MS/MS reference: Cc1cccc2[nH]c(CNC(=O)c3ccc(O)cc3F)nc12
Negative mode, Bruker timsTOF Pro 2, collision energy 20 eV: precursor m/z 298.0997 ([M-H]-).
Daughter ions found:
111.025 643
154.031 74
160.089 504
186.067 999
235.089 45
278.094 338
298.100 670
